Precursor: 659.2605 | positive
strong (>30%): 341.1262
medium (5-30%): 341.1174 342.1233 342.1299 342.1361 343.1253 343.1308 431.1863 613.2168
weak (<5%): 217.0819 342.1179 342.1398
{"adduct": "[2M+Na]+", "neutral_mass": "318.1368", "formula": "C20H18N2O2", "instrument": "Bruker timsTOF Pro 2", "collision_energy": "20 eV", "ccs": "250.6"}
